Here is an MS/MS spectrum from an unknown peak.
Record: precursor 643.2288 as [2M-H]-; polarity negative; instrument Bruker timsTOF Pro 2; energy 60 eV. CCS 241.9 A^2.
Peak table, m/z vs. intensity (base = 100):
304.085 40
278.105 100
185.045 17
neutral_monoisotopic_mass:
322.1178
Any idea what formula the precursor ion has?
C32H27N12O4-
Which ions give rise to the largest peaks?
304.085 C16H10N5O2-, 278.105 C15H12N5O-, 185.045 C9H5N4O-
What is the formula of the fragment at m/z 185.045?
C9H5N4O-
Which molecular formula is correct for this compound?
C16H14N6O2
How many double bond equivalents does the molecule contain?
13
Functional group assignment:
amide; urea; benzene ring
Annotated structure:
NC(=O)Nc1cccc(C(=O)Nc2cccc(-c3nnc[nH]3)c2)c1
